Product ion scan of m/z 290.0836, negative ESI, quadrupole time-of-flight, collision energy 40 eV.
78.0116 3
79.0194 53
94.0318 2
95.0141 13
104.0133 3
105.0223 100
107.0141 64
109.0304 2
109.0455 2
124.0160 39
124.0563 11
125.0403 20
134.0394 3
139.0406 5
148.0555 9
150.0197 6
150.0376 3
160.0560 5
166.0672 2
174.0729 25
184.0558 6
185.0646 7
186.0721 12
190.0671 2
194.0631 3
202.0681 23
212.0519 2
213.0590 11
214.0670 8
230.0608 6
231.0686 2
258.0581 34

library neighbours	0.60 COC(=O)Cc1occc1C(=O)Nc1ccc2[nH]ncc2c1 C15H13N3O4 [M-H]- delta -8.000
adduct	[M-H]-
candidate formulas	C15H14FNO4 (+0.7 ppm), C8H19F2N3O2S2 (+7.6 ppm), C13H22ClNS2 (+9.1 ppm); 37 CHNOPSFCl formulas within 10 ppm
formula	C15H14FNO4
groups	ester; amide; methoxy; benzene ring; furan; aryl fluoride
name	methyl 2-{3-[(3-fluoro-4-methylphenyl)carbamoyl]furan-2-yl}acetate
smiles	Cc1ccc(NC(=O)c2ccoc2CC(=O)OC)cc1F
